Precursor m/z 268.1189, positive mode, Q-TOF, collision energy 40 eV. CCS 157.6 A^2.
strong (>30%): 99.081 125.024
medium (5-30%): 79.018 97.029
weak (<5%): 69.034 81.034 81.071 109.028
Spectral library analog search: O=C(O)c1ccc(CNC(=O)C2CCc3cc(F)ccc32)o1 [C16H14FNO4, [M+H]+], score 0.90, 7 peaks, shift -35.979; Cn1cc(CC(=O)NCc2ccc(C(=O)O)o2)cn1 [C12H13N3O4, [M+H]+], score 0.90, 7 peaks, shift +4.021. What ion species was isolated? [M+H]+. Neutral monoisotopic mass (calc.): 267.1107. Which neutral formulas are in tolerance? C10H18FNO6 (-0.7 ppm), C13H17NO5 (+3.6 ppm), C7H18N5O4P (+7.4 ppm), C14H18FNOS (+8.6 ppm); 15 CHNOPSFCl formulas within 10 ppm. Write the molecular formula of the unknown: C13H17NO5. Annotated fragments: 125.024 C6H5O3+; 109.028 C6H5O2+; 99.081 C6H11O+; 97.029 C5H5O2+; 79.018 C5H3O+. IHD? 6. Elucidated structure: CC1(C(=O)NCc2ccc(C(=O)O)o2)CCCOC1.
